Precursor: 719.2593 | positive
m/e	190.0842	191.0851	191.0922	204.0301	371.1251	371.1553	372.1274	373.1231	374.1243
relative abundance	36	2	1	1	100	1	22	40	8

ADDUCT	[2M+Na]+
FORMULA	C17H21ClN4O2
FRAGMENTS	190.0842 C9H13NNaO2+
SMILES	CCC(=O)N1CCCC(C(=O)Nc2nc3cccc(Cl)c3n2C)C1
NAME	N-(7-chloro-1-methyl-1H-1,3-benzodiazol-2-yl)-1-propanoylpiperidine-3-carboxamide
INSTRUMENT	Bruker timsTOF Pro 2
COLLISION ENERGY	60 eV
CCS	259.1
